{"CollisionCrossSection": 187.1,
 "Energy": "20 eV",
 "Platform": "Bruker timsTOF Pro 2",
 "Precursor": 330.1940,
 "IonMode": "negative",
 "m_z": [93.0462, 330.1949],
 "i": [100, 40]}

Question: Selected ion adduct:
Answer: [M-H]-
Question: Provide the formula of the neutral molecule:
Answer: C17H25N5O2
Question: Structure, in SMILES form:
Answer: O=C(NCCN1CCN(C(=O)C2CCC2)CC1)Nc1cccnc1
